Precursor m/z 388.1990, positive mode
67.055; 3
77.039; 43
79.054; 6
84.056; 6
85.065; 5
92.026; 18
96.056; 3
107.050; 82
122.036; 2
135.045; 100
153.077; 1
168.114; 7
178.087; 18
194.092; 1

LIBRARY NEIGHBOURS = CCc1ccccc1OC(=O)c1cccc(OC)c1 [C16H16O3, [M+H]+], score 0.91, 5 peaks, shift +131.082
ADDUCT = [M+H]+
CANDIDATE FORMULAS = C12H22F5N9 (-0.3 ppm), C19H25N5O4 (+2.8 ppm), C13H27F2N5O6 (-3.1 ppm); 68 CHNOPSFCl formulas within 10 ppm
FORMULA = C19H25N5O4
FRAGMENTS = 135.045 C8H7O2+; 107.050 C7H7O+; 77.039 C6H5+
SMILES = COc1cccc(C(=O)NCCNC(=O)Nc2cnn(CC3CCCO3)c2)c1
INSTRUMENT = Bruker timsTOF Pro 2
COLLISION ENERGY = 60 eV
CCS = 202.1
